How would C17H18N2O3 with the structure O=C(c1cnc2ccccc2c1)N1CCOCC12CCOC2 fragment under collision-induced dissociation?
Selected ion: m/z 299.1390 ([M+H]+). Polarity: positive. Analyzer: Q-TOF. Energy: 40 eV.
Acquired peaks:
Intermediate [5 to 30%]: 81.0349, 130.0659, 199.0881, 217.0979, 299.1402
Dominant [over 30%]: 128.0502, 156.0451, 158.0607
